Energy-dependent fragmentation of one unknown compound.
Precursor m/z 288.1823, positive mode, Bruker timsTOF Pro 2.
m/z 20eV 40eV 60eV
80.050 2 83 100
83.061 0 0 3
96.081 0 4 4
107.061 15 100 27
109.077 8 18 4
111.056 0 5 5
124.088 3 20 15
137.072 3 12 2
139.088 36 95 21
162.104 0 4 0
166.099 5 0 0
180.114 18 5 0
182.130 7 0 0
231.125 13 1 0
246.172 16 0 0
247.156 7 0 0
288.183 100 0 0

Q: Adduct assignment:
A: [M+H]+
Q: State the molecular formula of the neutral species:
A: C15H21N5O
Q: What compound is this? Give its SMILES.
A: Cc1ncc(CN2CCCC(c3nnc(C)o3)C2C)cn1
